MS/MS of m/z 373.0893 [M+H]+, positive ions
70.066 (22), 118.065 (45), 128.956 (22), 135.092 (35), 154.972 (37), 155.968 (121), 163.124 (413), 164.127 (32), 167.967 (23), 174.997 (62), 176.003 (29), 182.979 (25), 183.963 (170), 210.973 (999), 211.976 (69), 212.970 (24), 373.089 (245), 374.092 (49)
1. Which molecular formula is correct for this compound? C18H17ClN4OS
2. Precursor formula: C18H18ClN4OS+
3. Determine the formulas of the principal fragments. 210.973 C8H4ClN2OS+; 174.997 C8H3N2OS+; 163.124 C10H15N2+; 135.092 C8H11N2+; 118.065 C8H8N+
4. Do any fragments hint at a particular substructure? 70.066 = pyrrolinium (proline/pyrrolidine immonium)
5. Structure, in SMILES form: O=C(c1c[nH]nc1-c1ccc(Cl)s1)N1CCC(Nc2ccccc2)C1
6. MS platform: Bruker timsTOF Pro 2
7. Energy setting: 20/40/60 eV combined
8. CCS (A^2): 184.9
